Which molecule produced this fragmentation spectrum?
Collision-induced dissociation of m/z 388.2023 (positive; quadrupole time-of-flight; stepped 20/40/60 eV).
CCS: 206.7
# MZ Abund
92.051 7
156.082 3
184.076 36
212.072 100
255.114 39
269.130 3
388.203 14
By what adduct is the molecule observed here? [M+H]+
Neutral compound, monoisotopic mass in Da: 387.1947
What's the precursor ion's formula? C24H26N3O2+
Fragment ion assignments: 255.114 C15H15N2O2+; 212.072 C13H10NO2+; 184.076 C12H10NO+
Fragment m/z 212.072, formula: C13H10NO2+
Single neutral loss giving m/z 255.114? C9H11N
What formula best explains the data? C24H25N3O2
DBE: 14
Contained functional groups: amide; tertiary amine; benzene ring; pyridine; piperazine
Structure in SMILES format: c1cnc(Oc2ccc(C(=O)N3CCN(C)CC3c3ccccc3)cc2)cc1C
